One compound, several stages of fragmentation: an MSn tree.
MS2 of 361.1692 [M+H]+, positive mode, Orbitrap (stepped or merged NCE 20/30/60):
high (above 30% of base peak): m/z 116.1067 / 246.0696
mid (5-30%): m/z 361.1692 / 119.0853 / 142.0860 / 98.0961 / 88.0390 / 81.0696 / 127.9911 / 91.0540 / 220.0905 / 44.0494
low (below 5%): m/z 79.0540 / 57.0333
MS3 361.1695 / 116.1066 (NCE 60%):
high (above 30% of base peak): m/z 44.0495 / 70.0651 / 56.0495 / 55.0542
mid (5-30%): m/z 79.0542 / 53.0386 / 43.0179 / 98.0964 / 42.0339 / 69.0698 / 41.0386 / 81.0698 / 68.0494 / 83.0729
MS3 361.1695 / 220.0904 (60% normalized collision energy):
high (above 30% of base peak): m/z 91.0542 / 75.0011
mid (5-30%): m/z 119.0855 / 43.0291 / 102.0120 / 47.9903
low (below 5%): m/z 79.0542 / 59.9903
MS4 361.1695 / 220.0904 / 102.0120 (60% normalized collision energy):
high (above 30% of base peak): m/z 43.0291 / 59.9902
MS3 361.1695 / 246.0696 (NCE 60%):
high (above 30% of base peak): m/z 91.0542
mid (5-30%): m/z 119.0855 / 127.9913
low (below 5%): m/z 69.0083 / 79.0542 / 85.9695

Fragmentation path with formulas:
C18H25N4O2S+, minus C12H11N3OS gives C6H14NO+
C18H25N4O2S+, minus C7H11NO2 gives C11H14N3S+, minus C9H10 gives C2H4N3S+
C18H25N4O2S+, minus C6H13NO gives C12H12N3OS+
Q: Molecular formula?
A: C18H24N4O2S
Q: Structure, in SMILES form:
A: CC(C)(c1ccccc1)c1nnc(NC(=O)N2CCCC(CO)C2)s1
